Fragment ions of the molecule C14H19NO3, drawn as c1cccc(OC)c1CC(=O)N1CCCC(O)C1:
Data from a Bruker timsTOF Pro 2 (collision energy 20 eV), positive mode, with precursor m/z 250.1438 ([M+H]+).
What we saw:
(250.144,0.75) (121.065,0.48) (102.092,1.00) (91.054,0.04) (84.081,0.29)
